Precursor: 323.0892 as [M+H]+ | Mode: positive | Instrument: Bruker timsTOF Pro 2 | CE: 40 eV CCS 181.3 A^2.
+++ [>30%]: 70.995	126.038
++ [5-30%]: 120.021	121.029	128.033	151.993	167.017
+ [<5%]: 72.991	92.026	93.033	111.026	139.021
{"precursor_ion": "C15H19N2O2S2+", "formula": "C15H18N2O2S2", "groups": "amide, benzene ring, thiazole", "smiles": "CCc1nc(CN(C)C(=O)c2ccc(S(C)=O)cc2)cs1"}
